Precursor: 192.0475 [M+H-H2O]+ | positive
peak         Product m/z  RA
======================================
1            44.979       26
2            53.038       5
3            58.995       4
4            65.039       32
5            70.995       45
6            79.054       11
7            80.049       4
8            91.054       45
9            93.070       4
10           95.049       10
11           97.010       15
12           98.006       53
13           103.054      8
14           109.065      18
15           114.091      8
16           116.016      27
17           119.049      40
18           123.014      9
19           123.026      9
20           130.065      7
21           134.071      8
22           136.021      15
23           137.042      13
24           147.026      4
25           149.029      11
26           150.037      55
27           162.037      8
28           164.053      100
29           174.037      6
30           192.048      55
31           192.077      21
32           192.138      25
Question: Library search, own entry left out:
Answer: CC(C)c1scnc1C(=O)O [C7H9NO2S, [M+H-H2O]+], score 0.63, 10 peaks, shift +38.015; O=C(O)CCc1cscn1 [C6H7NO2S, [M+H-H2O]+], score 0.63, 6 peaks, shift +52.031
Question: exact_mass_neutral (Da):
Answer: 209.0510
Question: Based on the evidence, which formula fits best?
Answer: C10H11NO2S
Question: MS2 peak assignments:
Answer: 164.053 C9H10NS+; 150.037 C8H8NS+; 98.006 C4H4NS+
Question: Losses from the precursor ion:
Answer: CO (carbon monoxide) to 164.053
Question: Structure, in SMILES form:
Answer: O=C(O)C1C2CCC1(c1cscn1)C2
Question: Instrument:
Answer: Orbitrap ID-X, MSn scans merged into one pseudo-MS2
Question: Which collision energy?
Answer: NCE 20/30/40/60 merged
